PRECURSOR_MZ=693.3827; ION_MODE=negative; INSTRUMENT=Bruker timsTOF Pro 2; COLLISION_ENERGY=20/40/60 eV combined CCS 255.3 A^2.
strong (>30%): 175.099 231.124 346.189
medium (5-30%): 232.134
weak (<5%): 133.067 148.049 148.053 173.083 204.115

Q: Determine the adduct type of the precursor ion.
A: [2M-H]-
Q: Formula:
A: C17H25N5O3
Q: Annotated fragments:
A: 346.189 C17H24N5O3-, 175.099 C9H11N4-
Q: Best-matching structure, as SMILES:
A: C=CC(C)ONC(=O)N1CCc2nnc(N3CCCOCC3)cc2C1
Q: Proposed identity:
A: N-(but-3-en-2-yloxy)-3-(1,4-oxazepan-4-yl)-5H,6H,7H,8H-pyrido[4,3-c]pyridazine-6-carboxamide
